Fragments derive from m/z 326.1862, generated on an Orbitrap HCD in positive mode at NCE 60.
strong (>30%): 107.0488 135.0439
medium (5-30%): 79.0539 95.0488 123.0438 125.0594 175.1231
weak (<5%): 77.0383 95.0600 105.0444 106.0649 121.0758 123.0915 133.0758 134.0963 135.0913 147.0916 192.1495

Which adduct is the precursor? [M+H]+. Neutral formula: C19H23N3O2. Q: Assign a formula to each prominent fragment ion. 175.1231 C11H15N2+, 135.0439 C8H7O2+, 133.0758 C8H9N2+, 123.0438 C7H7O2+, 107.0488 C7H7O+, 95.0488 C6H7O+, 79.0539 C6H7+. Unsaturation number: 10. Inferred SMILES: Cc1ccc(O)cc1C(=O)N1CCCC2c3ncn(C)c3CCC21.
